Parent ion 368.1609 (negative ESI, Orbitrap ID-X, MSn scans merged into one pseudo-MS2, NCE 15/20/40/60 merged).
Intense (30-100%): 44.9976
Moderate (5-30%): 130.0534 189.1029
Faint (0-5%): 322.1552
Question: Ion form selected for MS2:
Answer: [M+HCOO]-
Question: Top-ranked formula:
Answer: C19H21N3O2
Question: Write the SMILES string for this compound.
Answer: COCCn1ccc2c(NC(=O)NCc3ccccc3)cccc21
